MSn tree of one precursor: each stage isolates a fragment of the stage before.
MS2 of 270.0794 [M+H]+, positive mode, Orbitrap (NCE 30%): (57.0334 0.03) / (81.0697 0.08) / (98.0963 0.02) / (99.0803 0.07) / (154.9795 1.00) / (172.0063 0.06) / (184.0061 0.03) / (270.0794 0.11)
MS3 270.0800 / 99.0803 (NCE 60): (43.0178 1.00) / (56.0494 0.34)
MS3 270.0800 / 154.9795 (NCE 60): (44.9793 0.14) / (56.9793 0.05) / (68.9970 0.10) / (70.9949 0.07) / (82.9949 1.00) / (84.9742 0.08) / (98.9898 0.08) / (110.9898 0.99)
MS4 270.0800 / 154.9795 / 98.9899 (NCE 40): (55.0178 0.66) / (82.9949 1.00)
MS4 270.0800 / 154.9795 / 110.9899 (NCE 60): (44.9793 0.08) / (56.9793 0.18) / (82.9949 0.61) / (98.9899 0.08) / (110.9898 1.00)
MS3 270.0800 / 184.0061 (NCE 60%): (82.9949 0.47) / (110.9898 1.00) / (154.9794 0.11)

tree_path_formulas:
C12H16NO4S+, minus C6H5NO3S gives C6H11O+
C12H16NO4S+, minus C6H13NO gives C6H3O3S+, minus C2O2 gives C4H3OS+
C12H16NO4S+, minus C6H13NO gives C6H3O3S+, minus CO2 gives C5H3OS+
C12H16NO4S+, minus C5H10O gives C7H6NO3S+
{"formula": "C12H15NO4S", "smiles": "O=C(O)c1ccc(C(=O)NCC2CCCOC2)s1"}
